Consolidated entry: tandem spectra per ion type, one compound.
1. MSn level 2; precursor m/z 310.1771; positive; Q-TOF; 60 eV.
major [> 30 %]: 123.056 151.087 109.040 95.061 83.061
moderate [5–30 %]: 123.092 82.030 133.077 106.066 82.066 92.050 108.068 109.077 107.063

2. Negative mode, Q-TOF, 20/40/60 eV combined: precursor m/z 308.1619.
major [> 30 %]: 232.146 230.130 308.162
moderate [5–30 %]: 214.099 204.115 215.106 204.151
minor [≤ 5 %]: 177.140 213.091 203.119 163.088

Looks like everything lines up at 309.1698 from 310.1771 as [M+H]+; 309.1692 from 308.1619 as [M-H]- neutral.
Elemental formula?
C15H23N3O4
What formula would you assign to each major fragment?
from the [M-H]- precursor, 232.146 C13H18N3O-; 230.130 C13H16N3O-; 214.099 C12H12N3O-; 204.151 C12H18N3-; 204.115 C11H14N3O-
SMILES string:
C1CCN(C(=O)c2cn(C)nc2C(C)C)C1(COC)C(=O)O
